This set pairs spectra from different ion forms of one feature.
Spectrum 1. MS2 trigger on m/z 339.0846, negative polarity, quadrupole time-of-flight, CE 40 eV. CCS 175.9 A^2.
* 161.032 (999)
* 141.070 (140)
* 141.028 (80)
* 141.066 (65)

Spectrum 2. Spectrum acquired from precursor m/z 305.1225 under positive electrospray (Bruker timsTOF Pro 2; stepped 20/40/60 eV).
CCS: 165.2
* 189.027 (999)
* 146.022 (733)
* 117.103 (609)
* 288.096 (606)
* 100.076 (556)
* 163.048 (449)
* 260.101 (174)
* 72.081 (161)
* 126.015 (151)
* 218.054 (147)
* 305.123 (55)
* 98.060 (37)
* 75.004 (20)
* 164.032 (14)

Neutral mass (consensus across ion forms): 304.1152 from 339.0846 as [M+Cl]-; 304.1152 from 305.1225 as [M+H]+
formula	C12H15F3N4O2
fragments	from the [M+Cl]- precursor, 161.032 C6H4F3N2-; 141.066 C6H9N2O2-
smiles	CC(C)(CNC(=O)Nc1cc(C(F)(F)F)ccn1)C(N)=O
